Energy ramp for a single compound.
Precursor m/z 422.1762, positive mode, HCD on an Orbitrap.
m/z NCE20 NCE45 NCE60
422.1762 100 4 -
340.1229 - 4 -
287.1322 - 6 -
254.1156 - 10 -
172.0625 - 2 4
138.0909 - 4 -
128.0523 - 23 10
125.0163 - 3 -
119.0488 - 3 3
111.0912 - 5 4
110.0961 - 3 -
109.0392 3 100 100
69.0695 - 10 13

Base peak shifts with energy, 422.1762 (C21H24N7OS+) first, then 109.0392 (C5H5N2O+) at the top of the ramp.
{"adduct": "[M+H]+", "fragments": "109.0392 C5H5N2O+; 69.0695 C5H9+", "formula": "C21H23N7OS", "smiles": "Cc1cccc(-c2nc3sc(N4CCCCC4)nn3c2NC(=O)c2ccnn2C)c1"}
